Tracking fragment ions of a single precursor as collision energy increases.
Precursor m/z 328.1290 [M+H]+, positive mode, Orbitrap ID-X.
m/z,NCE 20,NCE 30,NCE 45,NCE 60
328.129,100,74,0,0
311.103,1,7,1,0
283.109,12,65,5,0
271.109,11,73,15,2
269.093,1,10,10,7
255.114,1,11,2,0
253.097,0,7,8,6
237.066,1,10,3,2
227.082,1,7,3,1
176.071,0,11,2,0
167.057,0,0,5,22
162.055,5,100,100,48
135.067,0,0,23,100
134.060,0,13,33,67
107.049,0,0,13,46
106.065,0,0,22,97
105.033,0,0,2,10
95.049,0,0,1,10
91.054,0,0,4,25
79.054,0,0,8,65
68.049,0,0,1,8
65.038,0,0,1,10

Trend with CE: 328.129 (C17H18N3O4+) dominant early, 135.067 (C8H9NO+) dominant late.
Give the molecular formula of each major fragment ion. 283.109 C16H15N2O3+; 271.109 C15H15N2O3+; 255.114 C15H15N2O2+; 162.055 C9H8NO2+; 135.067 C8H9NO+; 134.060 C8H8NO+; 107.049 C7H7O+; 106.065 C7H8N+. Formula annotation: C17H17N3O4. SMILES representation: NC(=O)COc1ccc(NC(=O)c2cc(C3CC3)[nH]c(=O)c2)cc1.
